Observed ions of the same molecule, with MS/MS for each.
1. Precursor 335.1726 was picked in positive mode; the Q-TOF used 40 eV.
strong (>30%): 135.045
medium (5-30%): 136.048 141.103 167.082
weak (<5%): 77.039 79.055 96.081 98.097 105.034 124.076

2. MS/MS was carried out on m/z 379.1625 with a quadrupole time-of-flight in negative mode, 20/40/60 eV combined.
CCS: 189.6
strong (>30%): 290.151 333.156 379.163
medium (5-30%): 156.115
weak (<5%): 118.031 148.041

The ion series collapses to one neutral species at 334.1653 from 335.1726 as [M+H]+; 334.1643 from 379.1625 as [M+HCOO]-.
formula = C16H22N4O4
fragments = from the [M+H]+ precursor, 167.082 C8H11N2O2+, 141.103 C7H13N2O+, 135.045 C8H7O2+
name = N-[(1,3-dioxaindan-5-yl)methyl]-3-[(carbamoylamino)methyl]piperidine-1-carboxamide
smiles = NC(=O)NCC1CCCN(C(=O)NCc2ccc3c(c2)OCO3)C1
